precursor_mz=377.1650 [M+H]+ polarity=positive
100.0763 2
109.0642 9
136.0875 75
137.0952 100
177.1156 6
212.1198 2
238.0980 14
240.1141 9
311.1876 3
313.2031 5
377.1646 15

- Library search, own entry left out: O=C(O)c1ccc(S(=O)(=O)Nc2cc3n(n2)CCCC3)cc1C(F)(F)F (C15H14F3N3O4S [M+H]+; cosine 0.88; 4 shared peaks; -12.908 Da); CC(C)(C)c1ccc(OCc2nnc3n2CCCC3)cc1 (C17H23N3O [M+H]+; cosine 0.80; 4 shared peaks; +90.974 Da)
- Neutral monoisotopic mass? 376.1569
- Candidate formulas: C13H27F3N4OS2 (-0.3 ppm), C18H24N4O3S (+2.2 ppm), C16H21FN8S (-4.4 ppm), C13H30FN2O5PS (-5.3 ppm), C10H23ClF2N8O3 (+7.3 ppm); 98 CHNOPSFCl formulas within 10 ppm
- Give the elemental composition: C18H24N4O3S
- Identify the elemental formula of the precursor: C18H25N4O3S+
- Can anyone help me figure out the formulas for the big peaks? 136.0875 C7H10N3+
- 2D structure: CCN(CC)C(=O)c1ccc(S(=O)(=O)Nc2cc3n(n2)CCCC3)cc1
- Identify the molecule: N,N-diethyl-4-({4H,5H,6H,7H-pyrazolo[1,5-a]pyridin-2-yl}sulfamoyl)benzamide
- MS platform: Bruker timsTOF Pro 2
- Which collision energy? 40 eV
- CCS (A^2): 199.2
